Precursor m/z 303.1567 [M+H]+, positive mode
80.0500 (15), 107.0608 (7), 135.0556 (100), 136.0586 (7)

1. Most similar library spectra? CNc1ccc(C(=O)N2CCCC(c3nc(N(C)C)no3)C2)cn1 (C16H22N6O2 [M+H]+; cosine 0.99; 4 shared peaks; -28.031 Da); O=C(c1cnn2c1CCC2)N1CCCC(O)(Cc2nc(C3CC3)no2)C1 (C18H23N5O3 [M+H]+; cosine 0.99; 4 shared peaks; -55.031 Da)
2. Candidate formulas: C14H18N6O2 (+1.0 ppm), C19H23FS (-3.4 ppm), C13H22F4O3 (-3.6 ppm), C9H19ClN10 (+3.8 ppm); 30 CHNOPSFCl formulas within 10 ppm
3. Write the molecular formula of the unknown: C14H18N6O2
4. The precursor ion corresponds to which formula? C14H19N6O2+
5. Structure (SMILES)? CNc1ccc(C(=O)N2CCCCC2c2nc(=O)[nH][nH]2)cn1
6. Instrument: Bruker timsTOF Pro 2
7. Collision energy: 20/40/60 eV combined
8. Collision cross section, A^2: 179.9
